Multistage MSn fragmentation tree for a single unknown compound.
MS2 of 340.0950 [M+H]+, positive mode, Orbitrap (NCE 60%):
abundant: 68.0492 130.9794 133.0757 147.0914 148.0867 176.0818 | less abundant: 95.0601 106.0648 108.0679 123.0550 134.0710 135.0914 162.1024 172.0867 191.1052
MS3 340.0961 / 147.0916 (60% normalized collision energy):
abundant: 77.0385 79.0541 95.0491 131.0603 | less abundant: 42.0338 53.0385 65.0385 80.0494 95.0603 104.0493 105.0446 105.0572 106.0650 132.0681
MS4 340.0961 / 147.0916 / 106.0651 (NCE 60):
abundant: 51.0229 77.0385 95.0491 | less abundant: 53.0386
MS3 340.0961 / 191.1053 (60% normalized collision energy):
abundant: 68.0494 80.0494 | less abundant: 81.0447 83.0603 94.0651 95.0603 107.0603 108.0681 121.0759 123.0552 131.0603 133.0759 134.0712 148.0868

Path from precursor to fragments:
C14H18N3O5S+, minus C5H7NO5S gives C9H11N2+, minus C2H3N gives C7H8N+
C14H18N3O5S+, minus C4H5O4S gives C10H13N3O+
1. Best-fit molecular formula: C14H17N3O5S
2. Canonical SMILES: Cn1cc(C(=O)O)c(C2CCCN(S(=O)(=O)c3ccoc3)C2)n1
